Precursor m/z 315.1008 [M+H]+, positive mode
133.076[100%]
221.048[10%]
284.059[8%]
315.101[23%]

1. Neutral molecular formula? C16H15ClN4O
2. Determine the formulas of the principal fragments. 284.059 C15H11ClN3O+, 221.048 C11H10ClN2O+, 133.076 C8H9N2+
3. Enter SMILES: CN(c1nc2ccc(Cl)cc2o1)C1CN(c2ccccn2)C1
4. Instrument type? Orbitrap ID-X
5. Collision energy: 20% (normalized)
